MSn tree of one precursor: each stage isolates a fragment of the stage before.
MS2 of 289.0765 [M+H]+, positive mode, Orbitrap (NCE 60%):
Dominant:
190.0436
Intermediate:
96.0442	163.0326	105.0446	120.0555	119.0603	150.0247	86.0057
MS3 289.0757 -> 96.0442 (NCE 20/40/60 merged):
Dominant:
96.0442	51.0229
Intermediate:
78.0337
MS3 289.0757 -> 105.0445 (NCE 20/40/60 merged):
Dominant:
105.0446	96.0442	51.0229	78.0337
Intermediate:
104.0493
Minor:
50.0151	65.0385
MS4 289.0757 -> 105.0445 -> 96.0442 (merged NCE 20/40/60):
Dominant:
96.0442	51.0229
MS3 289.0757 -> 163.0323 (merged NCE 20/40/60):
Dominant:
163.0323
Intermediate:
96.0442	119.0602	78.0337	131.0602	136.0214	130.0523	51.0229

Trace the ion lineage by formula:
C13H13N4O2S+ -(C8H7N3OS)-> C5H6NO+
Composition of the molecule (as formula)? C13H12N4O2S. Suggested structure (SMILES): O=C1CCC(=O)N1Cc1csc(Nc2ccccn2)n1.
